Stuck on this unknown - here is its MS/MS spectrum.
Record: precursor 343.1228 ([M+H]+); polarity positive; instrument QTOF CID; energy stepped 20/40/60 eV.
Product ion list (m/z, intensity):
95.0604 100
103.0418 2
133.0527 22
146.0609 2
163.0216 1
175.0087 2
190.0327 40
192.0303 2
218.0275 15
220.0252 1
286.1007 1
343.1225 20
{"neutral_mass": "342.1150", "precursor_ion": "C17H19N4O2S+", "fragments": "218.0275 C11H8NO2S+; 190.0327 C10H8NOS+; 95.0604 C5H7N2+", "formula": "C17H18N4O2S", "rdbe": "11", "groups": "amide, methoxy, benzene ring, imidazole, thiazole", "smiles": "COc1ccc(-c2ncc(C(=O)N(C)Cc3nccn3C)s2)cc1"}
